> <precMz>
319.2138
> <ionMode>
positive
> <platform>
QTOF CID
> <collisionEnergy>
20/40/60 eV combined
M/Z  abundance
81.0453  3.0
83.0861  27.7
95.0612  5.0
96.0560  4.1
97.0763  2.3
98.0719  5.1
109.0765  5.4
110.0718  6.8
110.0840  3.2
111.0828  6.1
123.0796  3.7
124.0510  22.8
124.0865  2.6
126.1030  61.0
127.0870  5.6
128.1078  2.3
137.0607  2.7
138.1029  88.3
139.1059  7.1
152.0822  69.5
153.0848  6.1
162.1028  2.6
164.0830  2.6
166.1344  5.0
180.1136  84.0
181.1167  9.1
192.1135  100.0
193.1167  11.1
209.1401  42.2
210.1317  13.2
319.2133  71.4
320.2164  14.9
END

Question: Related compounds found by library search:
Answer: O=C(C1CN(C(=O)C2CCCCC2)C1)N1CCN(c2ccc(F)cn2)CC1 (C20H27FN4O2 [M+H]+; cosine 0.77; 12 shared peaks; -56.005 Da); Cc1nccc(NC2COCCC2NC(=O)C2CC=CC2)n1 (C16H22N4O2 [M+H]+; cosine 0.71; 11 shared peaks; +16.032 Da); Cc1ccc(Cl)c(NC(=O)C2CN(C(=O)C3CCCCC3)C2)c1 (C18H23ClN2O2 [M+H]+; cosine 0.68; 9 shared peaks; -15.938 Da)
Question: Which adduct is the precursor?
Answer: [M+H]+
Question: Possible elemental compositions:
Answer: C10H26N10S (+0.8 ppm), C17H26N4O2 (+3.0 ppm), C22H26N2 (-9.7 ppm); 14 CHNOPSFCl formulas within 10 ppm
Question: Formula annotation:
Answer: C17H26N4O2
Question: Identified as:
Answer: 1-cyclohexanecarbonyl-N-(3-ethyl-1-methyl-1H-pyrazol-5-yl)azetidine-3-carboxamide
Question: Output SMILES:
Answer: CCc1cc(NC(=O)C2CN(C(=O)C3CCCCC3)C2)n(C)n1
